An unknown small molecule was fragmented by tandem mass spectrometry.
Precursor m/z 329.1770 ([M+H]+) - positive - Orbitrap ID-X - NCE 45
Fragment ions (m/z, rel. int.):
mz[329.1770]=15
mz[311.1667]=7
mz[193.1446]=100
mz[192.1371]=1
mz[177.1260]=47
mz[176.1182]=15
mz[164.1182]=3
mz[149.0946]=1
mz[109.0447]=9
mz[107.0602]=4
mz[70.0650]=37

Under [M+H]+, neutral M equals 329.1770 - 1.0073 = 328.1697 Da.
Taking C18H21FN4O from the 20 candidates at 5 ppm (-0.7 ppm error, RDBE 10).
Fragment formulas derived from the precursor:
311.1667 C18H20FN4+, loss of water (H2O)
193.1446 C10H17N4+, loss of C8H5FO
177.1260 C10H15N3+, loss of C8H7FNO
176.1182 C10H14N3+, loss of C8H8FNO
109.0447 C7H6F+, loss of C11H16N4O; fluorobenzyl
107.0602 C6H7N2+, loss of C12H15FN2O
70.0650 C4H8N+, loss of C14H14FN3O; pyrrolinium (proline/pyrrolidine immonium)
For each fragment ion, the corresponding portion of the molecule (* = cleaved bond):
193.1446 *NCc1nc(C)cc(N2CCCC2)n1
177.1260 *Cc1nc(C)cc(N2CCCC2)n1
176.1182 *Cc1nc(C)cc(N2CCCC2)n1
109.0447 *Cc1ccc(F)cc1
Structure: Cc1cc(N2CCCC2)nc(CNC(=O)Cc2ccc(F)cc2)n1 (C18H21FN4O).
